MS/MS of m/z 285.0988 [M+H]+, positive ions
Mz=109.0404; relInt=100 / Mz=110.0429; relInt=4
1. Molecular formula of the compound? C14H12N4O3
2. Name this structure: methyl 3-[5-(5-methyl-1H-pyrazol-3-yl)-1,2,4-oxadiazol-3-yl]benzoate
3. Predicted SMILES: n1oc(-c2cc(C)[nH]n2)nc1-c1cccc(C(=O)OC)c1
4. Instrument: Bruker timsTOF Pro 2
5. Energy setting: stepped 20/40/60 eV
6. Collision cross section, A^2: 168.3
